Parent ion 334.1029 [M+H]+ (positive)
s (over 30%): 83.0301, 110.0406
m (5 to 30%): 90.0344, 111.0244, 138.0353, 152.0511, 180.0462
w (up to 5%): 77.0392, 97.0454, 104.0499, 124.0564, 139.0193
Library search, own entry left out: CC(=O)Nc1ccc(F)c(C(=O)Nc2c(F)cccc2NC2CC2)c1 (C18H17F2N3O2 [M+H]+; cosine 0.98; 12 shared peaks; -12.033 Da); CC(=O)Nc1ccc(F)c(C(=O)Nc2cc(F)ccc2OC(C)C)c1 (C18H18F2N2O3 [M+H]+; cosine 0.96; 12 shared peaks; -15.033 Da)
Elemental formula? C16H16FN3O2S
Fragment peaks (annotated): 180.0462 C9H7FNO2+; 152.0511 C8H7FNO+; 138.0353 C7H5FNO+; 124.0564 C7H7FN+; 110.0406 C6H5FN+; 97.0454 C6H6F+; 90.0344 C6H4N+
Annotated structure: CC(=O)Nc1ccc(F)c(C(=O)N(c2nc(C)cs2)C2CC2)c1
Instrument: Bruker timsTOF Pro 2
Collision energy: 60 eV
